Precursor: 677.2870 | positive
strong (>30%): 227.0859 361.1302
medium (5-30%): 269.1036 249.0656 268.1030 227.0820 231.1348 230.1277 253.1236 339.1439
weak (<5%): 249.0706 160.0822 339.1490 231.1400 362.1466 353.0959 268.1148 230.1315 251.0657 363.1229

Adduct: [2M+H]+
Formula: C15H22N4O3S
Precursor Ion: C30H45N8O6S2+
Groups: aniline nitrogen, sulfonamide, benzene ring
Smiles: CCCc1nc(CNc2ccc(C)c(S(=O)(=O)N(C)C)c2)no1
Instrument: Bruker timsTOF Pro 2
Collision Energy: 40 eV
